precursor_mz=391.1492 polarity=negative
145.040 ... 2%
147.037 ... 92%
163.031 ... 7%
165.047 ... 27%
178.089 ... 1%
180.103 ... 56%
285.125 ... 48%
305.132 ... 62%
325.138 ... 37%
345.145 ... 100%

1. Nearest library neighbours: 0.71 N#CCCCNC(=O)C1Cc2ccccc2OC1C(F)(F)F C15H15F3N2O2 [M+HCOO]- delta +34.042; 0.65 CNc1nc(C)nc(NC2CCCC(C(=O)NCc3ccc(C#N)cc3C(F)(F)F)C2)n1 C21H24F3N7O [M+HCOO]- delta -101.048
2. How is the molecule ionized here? [M+HCOO]-
3. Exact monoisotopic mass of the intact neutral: 346.1504
4. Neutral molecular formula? C16H21F3N2O3
5. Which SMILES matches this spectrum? CCC1OCCCC1C(=O)NCc1ccncc1OCC(F)(F)F
6. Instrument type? Bruker timsTOF Pro 2
7. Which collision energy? 20 eV
8. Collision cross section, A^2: 186.2
